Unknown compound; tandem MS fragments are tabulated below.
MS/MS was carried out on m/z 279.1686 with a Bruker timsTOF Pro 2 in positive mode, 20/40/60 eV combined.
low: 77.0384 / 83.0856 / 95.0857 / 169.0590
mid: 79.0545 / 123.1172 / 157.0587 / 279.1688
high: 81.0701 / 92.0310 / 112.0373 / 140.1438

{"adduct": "[M+H]+", "neutral_mass": "278.1606", "precursor_ion": "C13H22F3N2O+", "formula": "C13H21F3N2O", "groups": "amide; secondary amine; trifluoromethyl", "smiles": "O=C(CNCC(F)(F)F)NC1CC1C1CCCCC1", "name": "N-(2-cyclohexylcyclopropyl)-2-[(2,2,2-trifluoroethyl)amino]acetamide"}
